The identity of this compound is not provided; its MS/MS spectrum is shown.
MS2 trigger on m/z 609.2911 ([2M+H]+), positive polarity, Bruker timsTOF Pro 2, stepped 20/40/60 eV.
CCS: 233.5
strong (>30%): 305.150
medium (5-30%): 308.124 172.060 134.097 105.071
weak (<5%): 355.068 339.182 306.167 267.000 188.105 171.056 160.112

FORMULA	C16H20N2O4
SMILES	c1ccccc1CCN1CC(C(=O)N(C)CC(=O)O)CC1=O
